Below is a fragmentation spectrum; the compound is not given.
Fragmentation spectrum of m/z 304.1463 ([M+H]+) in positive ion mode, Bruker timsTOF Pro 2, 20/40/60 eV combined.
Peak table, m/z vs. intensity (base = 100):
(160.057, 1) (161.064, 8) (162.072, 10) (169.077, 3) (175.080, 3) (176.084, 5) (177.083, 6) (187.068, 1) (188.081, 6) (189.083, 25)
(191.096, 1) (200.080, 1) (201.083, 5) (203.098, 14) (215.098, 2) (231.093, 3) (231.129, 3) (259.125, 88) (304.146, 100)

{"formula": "C16H18FN3O2", "smiles": "NC(=O)C1(O)CCCN(c2cc(C)nc3ccc(F)cc23)C1"}
